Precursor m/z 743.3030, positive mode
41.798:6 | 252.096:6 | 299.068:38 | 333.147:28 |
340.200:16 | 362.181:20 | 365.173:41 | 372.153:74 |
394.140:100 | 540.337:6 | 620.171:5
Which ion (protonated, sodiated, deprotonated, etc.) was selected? [2M+H]+
Which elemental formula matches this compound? C14H24F3N3O3S
What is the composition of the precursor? C28H49F6N6O6S2+
What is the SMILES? CCNS(=O)(=O)C1CCN(C(=O)NCC2(C(F)(F)F)CCCC2)C1
MS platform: Bruker timsTOF Pro 2
Collision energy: stepped 20/40/60 eV
CCS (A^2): 247.8
